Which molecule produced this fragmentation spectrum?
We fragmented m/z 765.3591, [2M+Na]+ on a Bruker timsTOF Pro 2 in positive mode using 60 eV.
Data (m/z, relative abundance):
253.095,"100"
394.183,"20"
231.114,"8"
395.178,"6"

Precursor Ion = C40H50N6NaO8+
Formula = C20H25N3O4
Rdbe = 10
Smiles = Cc1cc(C)n(Cc2cccc(C(=O)N(CC(=O)O)C3CCOCC3)c2)n1
Name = 2-(1-{3-[(3,5-dimethyl-1H-pyrazol-1-yl)methyl]phenyl}-N-(oxan-4-yl)formamido)acetic acid
